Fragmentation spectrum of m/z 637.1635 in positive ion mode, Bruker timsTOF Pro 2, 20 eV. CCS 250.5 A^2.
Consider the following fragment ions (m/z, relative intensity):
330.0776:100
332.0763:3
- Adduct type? [2M+Na]+
- Composition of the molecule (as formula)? C15H17NO4S
- Peak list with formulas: 330.0776 C15H17NNaO4S+
